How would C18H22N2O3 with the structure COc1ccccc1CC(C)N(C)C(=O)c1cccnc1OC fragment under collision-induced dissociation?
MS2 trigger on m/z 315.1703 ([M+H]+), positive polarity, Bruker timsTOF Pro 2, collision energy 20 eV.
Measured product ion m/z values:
**over 30%** 121.0651 [C8H9O+], 149.0967 [C10H13O+]
**5 to 30%** 136.0400 [C7H6NO2+], 167.0822 [C8H11N2O2+], 315.1711 [C18H23N2O3+]
**up to 5%** 91.0548 [C7H7+], 135.0808 [C9H11O+]
